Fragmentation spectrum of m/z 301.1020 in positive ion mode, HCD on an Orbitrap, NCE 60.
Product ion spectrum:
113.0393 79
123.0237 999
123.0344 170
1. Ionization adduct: [M+H]+
2. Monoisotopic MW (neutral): 300.0944
3. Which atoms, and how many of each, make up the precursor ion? C13H18FN2O3S+
4. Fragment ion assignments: 123.0237 C7H4FO+
5. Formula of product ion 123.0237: C7H4FO+
6. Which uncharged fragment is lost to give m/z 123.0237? C6H14N2O2S
7. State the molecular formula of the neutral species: C13H17FN2O3S
8. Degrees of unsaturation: 6
9. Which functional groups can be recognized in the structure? amide; sulfonamide; benzene ring; aryl fluoride
10. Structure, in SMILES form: CS(=O)(=O)N1CCCN(C(=O)c2ccc(F)cc2)CC1
